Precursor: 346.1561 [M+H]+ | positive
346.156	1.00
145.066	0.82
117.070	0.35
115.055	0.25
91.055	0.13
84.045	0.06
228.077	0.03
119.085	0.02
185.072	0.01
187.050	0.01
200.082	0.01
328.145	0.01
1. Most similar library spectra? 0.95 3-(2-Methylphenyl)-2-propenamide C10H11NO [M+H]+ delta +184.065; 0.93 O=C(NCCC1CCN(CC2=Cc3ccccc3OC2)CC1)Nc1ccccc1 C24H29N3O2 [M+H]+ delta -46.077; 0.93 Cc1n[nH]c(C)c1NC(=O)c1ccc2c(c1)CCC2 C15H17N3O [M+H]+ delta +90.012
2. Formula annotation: C21H19N3O2
3. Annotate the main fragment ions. 145.066 C10H9O+, 117.070 C9H9+, 115.055 C9H7+, 91.055 C7H7+
4. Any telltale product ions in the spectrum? 91.055 = benzyl/tropylium
5. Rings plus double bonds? 14
6. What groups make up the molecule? amide; benzene ring; pyrimidine
7. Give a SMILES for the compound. Cc1cc(=O)[nH]c(-c2cccc(NC(=O)c3ccc4c(c3)CCC4)c2)n1
8. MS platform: Bruker timsTOF Pro 2
9. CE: stepped 20/40/60 eV
10. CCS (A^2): 194.1
